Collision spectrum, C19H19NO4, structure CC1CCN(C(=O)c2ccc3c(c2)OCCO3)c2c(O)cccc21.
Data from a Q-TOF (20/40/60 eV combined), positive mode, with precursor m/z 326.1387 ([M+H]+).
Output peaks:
{77.0391 = 2.1% [C6H5+], 79.0548 = 2.5% [C6H7+], 107.0131 = 20.6% [C6H3O2+], 135.0443 = 18.3% [C8H7O2+], 162.0555 = 4.5% [C9H8NO2+], 163.0399 = 100.0% [C9H7O3+], 190.0866 = 6.2% [C11H12NO2+], 326.1393 = 37.6% [C19H20NO4+]}
